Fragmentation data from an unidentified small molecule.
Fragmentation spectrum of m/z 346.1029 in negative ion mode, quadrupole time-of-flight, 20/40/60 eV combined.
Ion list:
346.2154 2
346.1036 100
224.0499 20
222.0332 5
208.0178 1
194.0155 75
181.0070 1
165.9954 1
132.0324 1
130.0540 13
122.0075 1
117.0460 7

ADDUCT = [M-H]-
FORMULA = C17H18FN3O2S
NAME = 3-({[2-(4-fluorophenyl)ethyl](methyl)amino}methyl)-2H-1lambda6,2,4-benzothiadiazine-1,1-dione
SMILES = CN(CCc1ccc(F)cc1)CC1=Nc2ccccc2S(=O)(=O)N1
